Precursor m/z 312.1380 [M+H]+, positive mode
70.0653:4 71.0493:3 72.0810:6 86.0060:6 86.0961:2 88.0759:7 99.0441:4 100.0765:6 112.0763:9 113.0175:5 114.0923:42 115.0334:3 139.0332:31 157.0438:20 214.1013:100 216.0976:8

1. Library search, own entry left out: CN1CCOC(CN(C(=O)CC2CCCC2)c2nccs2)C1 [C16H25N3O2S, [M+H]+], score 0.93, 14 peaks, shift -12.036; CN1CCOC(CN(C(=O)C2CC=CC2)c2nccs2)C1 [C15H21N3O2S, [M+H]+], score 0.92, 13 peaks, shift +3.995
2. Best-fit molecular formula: C14H21N3O3S
3. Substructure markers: 100.0765 = methylene-morpholinium
4. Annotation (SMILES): CN1CCOC(CN(C(=O)C2CCOC2)c2nccs2)C1
5. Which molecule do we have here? N-[(4-methylmorpholin-2-yl)methyl]-N-(1,3-thiazol-2-yl)oxolane-3-carboxamide
6. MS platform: Bruker timsTOF Pro 2
7. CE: 40 eV
8. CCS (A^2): 164.5
